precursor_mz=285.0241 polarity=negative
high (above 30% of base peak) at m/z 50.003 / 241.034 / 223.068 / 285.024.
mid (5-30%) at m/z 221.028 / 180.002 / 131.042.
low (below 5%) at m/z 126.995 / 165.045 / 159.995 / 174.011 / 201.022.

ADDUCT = [M-H]-
NEUTRAL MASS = 286.0321
CANDIDATE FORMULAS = C7H10Cl2F2N6 (+0.6 ppm), C12H9ClF2N2O2 (-2.4 ppm), C11H10O9 (-3.9 ppm); 26 CHNOPSFCl formulas within 5 ppm
FORMULA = C12H9ClF2N2O2
FRAGMENTS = 241.034 C11H8ClF2N2-, 221.028 C11H7ClFN2-, 131.042 C5H5F2N2-
NEUTRAL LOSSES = CO2 (carbon dioxide) to 241.034
GROUPS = carboxylic acid; benzene ring; pyrazole; aryl chloride
SMILES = Cc1nn(-c2ccccc2Cl)c(C(F)F)c1C(=O)O
INSTRUMENT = Orbitrap ID-X
COLLISION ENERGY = merged NCE 15/20/60
